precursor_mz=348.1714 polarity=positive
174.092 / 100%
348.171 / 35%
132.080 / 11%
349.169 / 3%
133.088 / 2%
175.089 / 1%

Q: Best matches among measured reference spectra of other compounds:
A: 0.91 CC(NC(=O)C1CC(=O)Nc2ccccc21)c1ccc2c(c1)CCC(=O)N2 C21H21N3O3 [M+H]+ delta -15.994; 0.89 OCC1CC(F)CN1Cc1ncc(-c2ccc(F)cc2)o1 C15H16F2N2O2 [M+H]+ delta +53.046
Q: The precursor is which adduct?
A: [M+H]+
Q: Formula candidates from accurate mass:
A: C21H21N3O2 (+2.2 ppm), C13H22F5N3O2 (+2.6 ppm), C20H26ClNO2 (-3.1 ppm), C11H27F2N5OS2 (+4.7 ppm); 52 CHNOPSFCl formulas within 10 ppm
Q: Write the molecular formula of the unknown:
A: C21H21N3O2
Q: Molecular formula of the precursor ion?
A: C21H22N3O2+
Q: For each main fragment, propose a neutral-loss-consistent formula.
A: 174.092 C11H12NO+, 132.080 C9H10N+
Q: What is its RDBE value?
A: 13
Q: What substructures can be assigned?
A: amide; lactam; benzene ring; indole
Q: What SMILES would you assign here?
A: CC(NC(=O)c1cc2ccccc2n1C)c1ccc2c(c1)CCC(=O)N2
Q: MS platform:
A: Bruker timsTOF Pro 2
Q: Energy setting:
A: 20 eV
Q: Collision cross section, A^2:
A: 200.6
